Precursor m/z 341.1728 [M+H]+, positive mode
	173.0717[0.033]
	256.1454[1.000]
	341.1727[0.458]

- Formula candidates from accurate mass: C17H20N6O2 (+2.2 ppm), C12H20F4N6O (+6.0 ppm), C25H21F (+8.2 ppm); 49 CHNOPSFCl formulas within 10 ppm
- Composition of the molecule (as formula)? C17H20N6O2
- What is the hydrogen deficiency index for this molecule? 11
- Which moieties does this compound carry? tertiary amine; pyridine; piperidine; pyrimidine
- Can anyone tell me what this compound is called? 5-[1-({7-methyl-4-oxo-4H-pyrido[1,2-a]pyrimidin-2-yl}methyl)piperidin-2-yl]-2,3-dihydro-1H-1,2,4-triazol-3-one
- SMILES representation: Cc1ccc2nc(CN3CCCCC3c3nc(=O)[nH][nH]3)cc(=O)n2c1
- MS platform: Bruker timsTOF Pro 2
- Energy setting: 20 eV
- CCS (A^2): 181.0
